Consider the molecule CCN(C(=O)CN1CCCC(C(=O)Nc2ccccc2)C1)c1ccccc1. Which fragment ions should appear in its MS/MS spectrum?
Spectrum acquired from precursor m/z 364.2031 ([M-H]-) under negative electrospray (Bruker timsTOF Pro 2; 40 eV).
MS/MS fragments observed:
215.1180, int 100 (C13H15N2O-)
120.0823, int 96 (C8H10N-)
92.0500, int 70 (C6H6N-)
187.1259, int 19
118.0661, int 19 (C8H8N-)
124.0757, int 19 (C7H10NO-)
146.0606, int 14 (C9H8NO-)
91.0576, int 6
144.0437, int 4 (C9H6NO-)
Collision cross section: 185.7
